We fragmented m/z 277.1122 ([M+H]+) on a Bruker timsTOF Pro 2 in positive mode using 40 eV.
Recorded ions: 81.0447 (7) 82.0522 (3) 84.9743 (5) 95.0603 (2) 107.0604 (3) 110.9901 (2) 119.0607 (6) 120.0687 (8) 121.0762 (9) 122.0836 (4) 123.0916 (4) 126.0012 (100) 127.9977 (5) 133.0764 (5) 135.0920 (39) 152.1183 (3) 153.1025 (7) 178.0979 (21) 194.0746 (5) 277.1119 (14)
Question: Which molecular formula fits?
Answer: C13H16N4OS
Question: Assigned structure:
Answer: Cc1nscc1C(=O)NCC1CCc2nccn2C1
Question: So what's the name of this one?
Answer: N-({5H,6H,7H,8H-imidazo[1,2-a]pyridin-6-yl}methyl)-3-methyl-1,2-thiazole-4-carboxamide
